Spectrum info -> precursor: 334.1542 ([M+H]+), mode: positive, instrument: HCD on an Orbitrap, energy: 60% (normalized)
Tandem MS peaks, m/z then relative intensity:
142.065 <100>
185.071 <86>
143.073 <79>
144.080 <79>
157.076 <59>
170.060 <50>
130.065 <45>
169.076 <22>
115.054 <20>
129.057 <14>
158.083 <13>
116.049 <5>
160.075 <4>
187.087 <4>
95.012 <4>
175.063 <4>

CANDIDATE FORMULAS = C20H19N3O2 (-2.4 ppm), C11H21FN7O2P (-2.7 ppm), C13H24FN5S2 (+3.6 ppm); 23 CHNOPSFCl formulas within 5 ppm
FORMULA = C20H19N3O2
FRAGMENTS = 185.071 C11H9N2O+; 157.076 C10H9N2+; 144.080 C10H10N+; 143.073 C10H9N+; 142.065 C10H8N+
SMILES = C(=NNC(=O)c1cc2ccccc2nc1C)c1ccccc1OCC
